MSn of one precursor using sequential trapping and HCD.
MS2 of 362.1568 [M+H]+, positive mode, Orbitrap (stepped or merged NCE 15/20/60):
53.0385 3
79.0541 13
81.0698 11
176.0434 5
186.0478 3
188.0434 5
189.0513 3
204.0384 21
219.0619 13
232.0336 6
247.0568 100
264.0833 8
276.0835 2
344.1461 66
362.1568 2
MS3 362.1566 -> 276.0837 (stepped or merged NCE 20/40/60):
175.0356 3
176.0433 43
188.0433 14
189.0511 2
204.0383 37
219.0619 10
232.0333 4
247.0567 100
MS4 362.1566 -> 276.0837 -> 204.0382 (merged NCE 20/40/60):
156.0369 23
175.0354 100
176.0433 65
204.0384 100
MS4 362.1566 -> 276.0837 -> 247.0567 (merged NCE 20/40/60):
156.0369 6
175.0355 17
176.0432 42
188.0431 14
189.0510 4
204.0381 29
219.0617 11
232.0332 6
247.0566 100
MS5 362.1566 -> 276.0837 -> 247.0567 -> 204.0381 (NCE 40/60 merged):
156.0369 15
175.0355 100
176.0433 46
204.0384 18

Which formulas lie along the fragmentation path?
C20H22F2NO3+ -(C5H10O)-> C15H12F2NO2+ -(C3H6NO)-> C12H6F2O+
C20H22F2NO3+ -(C5H10O)-> C15H12F2NO2+ -(CH3N)-> C14H9F2O2+ -(C2H3O)-> C12H6F2O+
Formula: C20H21F2NO3
Smiles: COc1ccc(-c2ccc(C(=O)NCCC3(O)CCC3)c(F)c2)c(F)c1
Name: 2',3-difluoro-N-[2-(1-hydroxycyclobutyl)ethyl]-4'-methoxy-[1,1'-biphenyl]-4-carboxamide
